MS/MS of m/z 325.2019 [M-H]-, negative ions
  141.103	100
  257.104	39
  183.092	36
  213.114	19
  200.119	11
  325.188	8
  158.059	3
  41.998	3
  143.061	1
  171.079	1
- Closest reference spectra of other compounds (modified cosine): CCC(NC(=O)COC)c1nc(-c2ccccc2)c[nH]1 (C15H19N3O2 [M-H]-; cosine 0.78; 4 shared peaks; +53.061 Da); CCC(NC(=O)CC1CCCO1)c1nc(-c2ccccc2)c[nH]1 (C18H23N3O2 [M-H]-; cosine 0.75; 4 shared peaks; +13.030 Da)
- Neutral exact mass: 326.2107
- Formulas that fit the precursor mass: C16H32F2O2S (+0.2 ppm), C19H31FOS (+3.7 ppm), C15H31FO6 (-4.0 ppm), C19H26N4O (-4.6 ppm); 13 CHNOPSFCl formulas within 5 ppm
- Formula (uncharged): C19H26N4O
- Which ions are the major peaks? 213.114 C12H13N4-, 183.092 C12H11N2-, 141.103 C7H13N2O-
- Instrument: Orbitrap ID-X
- Which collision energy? 30% (normalized)
